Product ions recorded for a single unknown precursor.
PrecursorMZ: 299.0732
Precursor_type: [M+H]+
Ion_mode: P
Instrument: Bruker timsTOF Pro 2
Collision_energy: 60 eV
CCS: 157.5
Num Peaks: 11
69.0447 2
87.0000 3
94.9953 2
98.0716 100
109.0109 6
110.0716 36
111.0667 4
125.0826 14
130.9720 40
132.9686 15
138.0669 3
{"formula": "C12H15ClN4OS", "smiles": "Cc1nnc(CNC(=O)CCc2ccc(Cl)s2)n1C"}
